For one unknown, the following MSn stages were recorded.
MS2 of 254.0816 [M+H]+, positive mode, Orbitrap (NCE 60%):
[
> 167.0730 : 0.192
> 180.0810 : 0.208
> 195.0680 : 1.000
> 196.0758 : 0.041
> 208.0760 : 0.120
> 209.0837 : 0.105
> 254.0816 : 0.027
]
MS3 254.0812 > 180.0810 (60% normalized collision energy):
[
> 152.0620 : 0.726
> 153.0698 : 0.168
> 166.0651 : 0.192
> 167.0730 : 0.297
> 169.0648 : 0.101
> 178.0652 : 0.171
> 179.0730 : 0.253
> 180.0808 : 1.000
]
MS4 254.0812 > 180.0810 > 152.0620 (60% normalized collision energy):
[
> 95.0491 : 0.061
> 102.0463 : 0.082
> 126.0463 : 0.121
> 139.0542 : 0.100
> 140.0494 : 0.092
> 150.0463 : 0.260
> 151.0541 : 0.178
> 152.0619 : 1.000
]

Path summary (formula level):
C15H12NO3+ -(C2H2O3)-> C13H10N+ -(CH2N)-> C12H8+
Based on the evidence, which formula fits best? C15H11NO3
Putative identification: Cridanimod
SMILES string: O=C(O)Cn1c2ccccc2c(=O)c2ccccc21
